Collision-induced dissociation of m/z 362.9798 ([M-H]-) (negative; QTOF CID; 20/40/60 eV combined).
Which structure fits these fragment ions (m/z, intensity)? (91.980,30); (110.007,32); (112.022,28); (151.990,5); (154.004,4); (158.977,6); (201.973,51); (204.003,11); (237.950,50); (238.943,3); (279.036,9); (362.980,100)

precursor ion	C13H13Cl2N2O2S2-
formula	C13H14Cl2N2O2S2
groups	sulfonamide, benzene ring, thiazole, aryl chloride
smiles	Cc1cnc(CCNS(=O)(=O)Cc2ccc(Cl)cc2Cl)s1
